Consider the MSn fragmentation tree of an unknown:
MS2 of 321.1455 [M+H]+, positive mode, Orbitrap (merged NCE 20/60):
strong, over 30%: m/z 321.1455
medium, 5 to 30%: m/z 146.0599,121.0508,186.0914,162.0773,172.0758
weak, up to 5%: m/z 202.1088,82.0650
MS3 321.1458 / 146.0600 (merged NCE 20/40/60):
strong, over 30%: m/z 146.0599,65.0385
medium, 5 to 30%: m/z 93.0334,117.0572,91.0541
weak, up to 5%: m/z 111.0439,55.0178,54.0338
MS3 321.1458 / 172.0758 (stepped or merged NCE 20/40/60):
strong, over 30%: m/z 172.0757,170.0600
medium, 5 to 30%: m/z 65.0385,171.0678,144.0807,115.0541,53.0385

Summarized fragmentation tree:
C17H17N6O+, minus C8H9N5 gives C9H8NO+
C17H17N6O+, minus C6H7N5 gives C11H10NO+
Formula: C17H16N6O
Smiles: c1ccc2oc(C3CCCN(c4ccc5nncn5n4)C3)nc2c1
